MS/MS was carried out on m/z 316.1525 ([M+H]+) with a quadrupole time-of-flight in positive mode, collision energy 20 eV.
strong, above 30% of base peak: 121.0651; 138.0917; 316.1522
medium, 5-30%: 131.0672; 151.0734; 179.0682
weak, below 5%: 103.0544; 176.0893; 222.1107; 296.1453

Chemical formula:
C16H20F3NO2
Resolved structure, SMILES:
O=C(NCCc1ccc(O)cc1)C1CCCCC1C(F)(F)F
